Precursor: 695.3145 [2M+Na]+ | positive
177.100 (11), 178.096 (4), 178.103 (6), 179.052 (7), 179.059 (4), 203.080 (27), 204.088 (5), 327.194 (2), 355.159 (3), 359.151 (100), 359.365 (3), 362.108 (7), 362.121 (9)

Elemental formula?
C16H24N4O2S
Anyone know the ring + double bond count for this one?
7
Output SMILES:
CCc1cnc(C(C)NC(=O)NCC2CC(=O)N(C3CC3)C2)s1
Name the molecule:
1-[(1-cyclopropyl-5-oxopyrrolidin-3-yl)methyl]-3-[1-(5-ethyl-1,3-thiazol-2-yl)ethyl]urea
Instrument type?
Bruker timsTOF Pro 2
Which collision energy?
60 eV
CCS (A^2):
253.6
